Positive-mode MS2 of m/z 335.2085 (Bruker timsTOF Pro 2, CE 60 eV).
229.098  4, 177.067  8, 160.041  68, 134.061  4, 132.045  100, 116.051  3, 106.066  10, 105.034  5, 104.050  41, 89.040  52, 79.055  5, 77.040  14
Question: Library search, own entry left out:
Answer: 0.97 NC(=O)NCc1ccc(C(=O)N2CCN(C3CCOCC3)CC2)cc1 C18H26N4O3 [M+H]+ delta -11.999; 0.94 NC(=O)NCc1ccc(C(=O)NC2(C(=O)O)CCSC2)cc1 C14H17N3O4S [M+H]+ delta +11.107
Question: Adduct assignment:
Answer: [M+H]+
Question: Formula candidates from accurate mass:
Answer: C17H26N4O3 (+2.2 ppm), C15H31N2O4P (-2.8 ppm), C12H27ClN8O (+4.8 ppm), C17H29ClF2N2 (+7.5 ppm); 20 CHNOPSFCl formulas within 10 ppm
Question: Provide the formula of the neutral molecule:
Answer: C17H26N4O3
Question: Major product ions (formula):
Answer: 177.067 C9H9N2O2+, 160.041 C9H6NO2+, 132.045 C8H6NO+, 106.066 C7H8N+, 105.034 C7H5O+, 104.050 C7H6N+, 89.040 C7H5+, 77.040 C6H5+
Question: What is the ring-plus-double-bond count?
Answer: 7
Question: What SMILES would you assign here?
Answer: CC(C)(O)CN1CCN(C(=O)c2ccc(CNC(N)=O)cc2)CC1
Question: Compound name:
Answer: ({4-[4-(2-hydroxy-2-methylpropyl)piperazine-1-carbonyl]phenyl}methyl)urea
